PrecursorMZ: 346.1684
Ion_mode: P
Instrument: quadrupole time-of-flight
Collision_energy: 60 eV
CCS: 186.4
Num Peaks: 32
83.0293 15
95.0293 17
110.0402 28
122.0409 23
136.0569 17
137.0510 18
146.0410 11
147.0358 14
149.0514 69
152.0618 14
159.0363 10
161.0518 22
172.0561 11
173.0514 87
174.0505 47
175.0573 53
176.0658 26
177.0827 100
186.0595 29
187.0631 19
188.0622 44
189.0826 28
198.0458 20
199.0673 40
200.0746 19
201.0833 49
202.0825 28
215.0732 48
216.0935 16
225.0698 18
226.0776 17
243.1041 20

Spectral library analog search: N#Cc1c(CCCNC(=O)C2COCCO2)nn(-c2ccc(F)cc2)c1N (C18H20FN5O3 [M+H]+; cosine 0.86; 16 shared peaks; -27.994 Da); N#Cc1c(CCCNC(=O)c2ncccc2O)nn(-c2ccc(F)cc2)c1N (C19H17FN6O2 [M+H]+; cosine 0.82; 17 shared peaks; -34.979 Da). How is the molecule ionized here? [M+H]+. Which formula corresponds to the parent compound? C17H20FN5O2. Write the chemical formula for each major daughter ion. 215.0732 C11H8FN4+, 201.0833 C12H10FN2+, 173.0514 C10H6FN2+. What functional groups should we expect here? amide; methoxy; nitrile; benzene ring; pyrazole; aryl fluoride. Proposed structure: COCCC(=O)NCCCc1nn(-c2ccc(F)cc2)c(N)c1C#N. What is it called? N-{3-[5-amino-4-cyano-1-(4-fluorophenyl)-1H-pyrazol-3-yl]propyl}-3-methoxypropanamide.
